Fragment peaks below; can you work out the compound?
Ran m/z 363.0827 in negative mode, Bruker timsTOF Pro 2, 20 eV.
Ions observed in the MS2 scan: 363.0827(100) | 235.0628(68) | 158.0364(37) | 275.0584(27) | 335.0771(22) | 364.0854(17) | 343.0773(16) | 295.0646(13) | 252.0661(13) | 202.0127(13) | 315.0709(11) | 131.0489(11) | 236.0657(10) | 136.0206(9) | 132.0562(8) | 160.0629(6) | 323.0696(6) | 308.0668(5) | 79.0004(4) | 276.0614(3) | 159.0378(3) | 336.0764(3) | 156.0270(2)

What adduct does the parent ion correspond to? [M-H]-
What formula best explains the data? C15H11F3N6O2
Proposed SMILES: O=C(Nc1cccc(-n2cnnn2)c1)c1cccnc1OCC(F)(F)F
